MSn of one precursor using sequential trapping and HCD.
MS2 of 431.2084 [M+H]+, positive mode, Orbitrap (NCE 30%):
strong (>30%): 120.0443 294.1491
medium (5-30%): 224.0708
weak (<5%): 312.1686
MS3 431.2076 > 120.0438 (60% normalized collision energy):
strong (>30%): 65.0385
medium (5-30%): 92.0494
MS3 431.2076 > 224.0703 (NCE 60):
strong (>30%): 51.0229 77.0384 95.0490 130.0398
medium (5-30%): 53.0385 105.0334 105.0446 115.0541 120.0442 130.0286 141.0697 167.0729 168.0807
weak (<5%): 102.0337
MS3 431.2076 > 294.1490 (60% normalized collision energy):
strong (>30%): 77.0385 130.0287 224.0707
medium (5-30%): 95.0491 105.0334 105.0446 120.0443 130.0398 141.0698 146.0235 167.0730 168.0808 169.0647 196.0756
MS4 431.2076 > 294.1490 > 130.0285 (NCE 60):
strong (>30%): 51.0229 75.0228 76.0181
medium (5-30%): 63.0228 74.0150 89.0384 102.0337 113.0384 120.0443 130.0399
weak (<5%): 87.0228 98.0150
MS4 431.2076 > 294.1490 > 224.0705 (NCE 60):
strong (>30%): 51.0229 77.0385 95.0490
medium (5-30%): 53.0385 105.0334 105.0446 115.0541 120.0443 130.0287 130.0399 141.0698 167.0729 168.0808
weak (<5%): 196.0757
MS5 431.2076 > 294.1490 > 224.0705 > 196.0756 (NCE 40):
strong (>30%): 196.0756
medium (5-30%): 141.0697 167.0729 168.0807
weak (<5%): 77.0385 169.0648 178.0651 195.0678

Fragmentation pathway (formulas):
C25H27N4O3+ -(C18H21N3O2)-> C7H6NO+
C25H27N4O3+ -(C11H17N3O)-> C14H10NO2+
C25H27N4O3+ -(C6H7N3O)-> C19H20NO2+ -(C11H16O)-> C8H4NO+
C25H27N4O3+ -(C6H7N3O)-> C19H20NO2+ -(C5H10)-> C14H10NO2+ -(CO)-> C13H10NO+
Formula: C25H26N4O3
Name: N-(4-oxo-2-[4-(pentyloxy)phenyl]-1,4-dihydro-3(2H)-quinazolinyl)isonicotinamide
Smiles: CCCCCOc1ccc(C2Nc3ccccc3C(=O)N2NC(=O)c2ccncc2)cc1
